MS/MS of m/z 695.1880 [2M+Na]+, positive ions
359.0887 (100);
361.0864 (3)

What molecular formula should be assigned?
C15H17ClN4O3
Instrument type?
Bruker timsTOF Pro 2
Collision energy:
stepped 20/40/60 eV
CCS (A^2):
240.0
